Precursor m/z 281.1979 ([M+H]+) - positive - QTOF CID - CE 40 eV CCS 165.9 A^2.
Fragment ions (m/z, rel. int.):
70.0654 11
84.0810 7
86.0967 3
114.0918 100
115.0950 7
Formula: C14H24N4O2
Fragments: 114.0918 C6H12NO+; 84.0810 C5H10N+; 70.0654 C4H8N+
Groups: amide; tertiary amine; morpholine; pyrazole
Smiles: n1c(NC(=O)C(C)(C)C)ccn1CCN1CCOCC1
